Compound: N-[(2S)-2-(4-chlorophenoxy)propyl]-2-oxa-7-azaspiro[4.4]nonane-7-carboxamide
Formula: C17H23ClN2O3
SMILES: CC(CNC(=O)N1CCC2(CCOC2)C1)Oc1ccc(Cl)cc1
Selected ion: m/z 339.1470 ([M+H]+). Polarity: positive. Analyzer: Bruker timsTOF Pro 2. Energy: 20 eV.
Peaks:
dominant (> 30 %):
154.0871 [C8H12NO2+], 211.1447 [C11H19N2O2+], 339.1475 [C17H24ClN2O3+]
intermediate (5–30 %):
111.0815 [C7H11O+]
minor (≤ 5 %):
93.0711 [C7H9+], 126.0558 [C6H8NO2+], 128.1078 [C7H14NO+]
